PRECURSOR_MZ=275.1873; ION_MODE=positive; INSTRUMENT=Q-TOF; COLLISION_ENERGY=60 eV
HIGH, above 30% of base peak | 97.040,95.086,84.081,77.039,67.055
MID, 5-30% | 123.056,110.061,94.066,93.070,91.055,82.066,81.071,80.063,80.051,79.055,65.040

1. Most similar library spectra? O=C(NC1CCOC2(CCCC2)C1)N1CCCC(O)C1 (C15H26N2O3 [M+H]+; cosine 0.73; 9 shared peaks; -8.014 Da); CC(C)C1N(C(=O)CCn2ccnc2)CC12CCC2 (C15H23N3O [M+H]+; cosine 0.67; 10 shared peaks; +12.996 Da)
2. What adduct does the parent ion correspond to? [M+H]+
3. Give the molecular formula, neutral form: C15H22N4O
4. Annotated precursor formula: C15H23N4O+
5. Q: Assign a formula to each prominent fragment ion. 95.086 C7H11+, 84.081 C5H10N+, 79.055 C6H7+, 77.039 C6H5+, 67.055 C5H7+
6. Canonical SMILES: C1(n2ccnn2)CCN(C(=O)C(C2CC2)C2CC2)CC1
